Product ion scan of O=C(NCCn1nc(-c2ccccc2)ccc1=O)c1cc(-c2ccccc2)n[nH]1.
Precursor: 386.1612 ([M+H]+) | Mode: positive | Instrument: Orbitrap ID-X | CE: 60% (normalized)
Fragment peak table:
high (over 30%): 170.0712 [C10H8N3+]; 189.0658; 199.0864 [C12H11N2O+]; 214.0974 [C12H12N3O+]
mid (5 to 30%): 171.0554 [C10H7N2O+]; 171.0916 [C11H11N2+]; 173.0711 [C10H9N2O+]
low (up to 5%): 115.0541; 116.0494; 130.0651; 154.0649; 184.0629
